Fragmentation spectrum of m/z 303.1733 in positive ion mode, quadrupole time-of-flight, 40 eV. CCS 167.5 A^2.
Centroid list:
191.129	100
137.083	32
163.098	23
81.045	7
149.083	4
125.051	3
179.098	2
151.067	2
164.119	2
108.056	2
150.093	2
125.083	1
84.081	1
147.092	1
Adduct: [M+H]+
Neutral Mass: 302.1655
Precursor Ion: C15H20FN6+
Fragments: 191.129 C10H15N4+, 163.098 C8H11N4+, 137.083 C6H9N4+
Formula: C15H19FN6
Rdbe: 9
Groups: aniline nitrogen, pyridine, pyrrolidine, pyrimidine, aryl fluoride
Name: 6-(2-{[(3-fluoropyridin-2-yl)amino]methyl}pyrrolidin-1-yl)-N-methylpyrimidin-4-amine
Smiles: CNc1cc(N2CCCC2CNc2ncccc2F)ncn1
